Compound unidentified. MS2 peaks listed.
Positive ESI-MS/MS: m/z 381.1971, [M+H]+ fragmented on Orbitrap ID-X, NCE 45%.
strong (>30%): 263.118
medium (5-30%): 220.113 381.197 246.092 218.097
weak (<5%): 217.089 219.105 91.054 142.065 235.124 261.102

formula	C26H24N2O
class	Quinolines and derivatives / Phenylquinolines
smiles	c1(-c2ccccc2)nc2ccccc2c(C(=O)NC(CC)c2ccccc2)c1C
